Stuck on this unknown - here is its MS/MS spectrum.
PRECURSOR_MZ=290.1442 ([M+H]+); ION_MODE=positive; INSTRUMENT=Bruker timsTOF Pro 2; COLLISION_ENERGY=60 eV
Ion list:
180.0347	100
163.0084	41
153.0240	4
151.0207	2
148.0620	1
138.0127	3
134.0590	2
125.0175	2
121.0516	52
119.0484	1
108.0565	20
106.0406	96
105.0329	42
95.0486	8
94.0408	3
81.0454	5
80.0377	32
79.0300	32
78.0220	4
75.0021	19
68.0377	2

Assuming [M+H]+, subtracting the adduct gives 290.1442 - 1.0073 = 289.1369 Da for the neutral.
The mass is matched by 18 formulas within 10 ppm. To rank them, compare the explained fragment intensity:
C14H19N5S +2.8 ppm, 100%
C11H17F2N5O2 +6.5 ppm, 95%
C12H21FN3O2P +4.8 ppm, 84%
Best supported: C14H19N5S, mass error +2.8 ppm, RDBE 8.
Top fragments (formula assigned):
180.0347 C6H6N5S+, loss of C8H14
163.0084 C6H3N4S+, loss of C8H17N
95.0486 C4H5N3+, loss of C10H15N2S
94.0408 C4H4N3+, loss of C10H16N2S
81.0454 C4H5N2+, loss of C10H15N3S
80.0377 C4H4N2+, loss of C10H16N3S
79.0300 C4H3N2+, loss of C10H17N3S
78.0220 C4H2N2+, loss of C10H18N3S
Substructure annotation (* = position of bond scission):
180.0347 *Sc1nnc(-c2cnccn2)n1*
95.0486 *c1nnc(*)n1CC
94.0408 *c1nnc(*)n1CC
81.0454 *c1cnccn1
It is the C14H19N5S compound drawn as CCn1c(SC2CCC(C)C2)nnc1-c1cnccn1.
